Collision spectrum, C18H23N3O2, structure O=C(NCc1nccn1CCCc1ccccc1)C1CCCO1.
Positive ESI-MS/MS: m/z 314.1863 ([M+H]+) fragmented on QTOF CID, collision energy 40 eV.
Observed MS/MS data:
strong (>30%): 199.1239
medium (5-30%): 81.0456 95.0613 169.0768 170.0852 171.0926
weak (<5%): 91.0548 187.1241
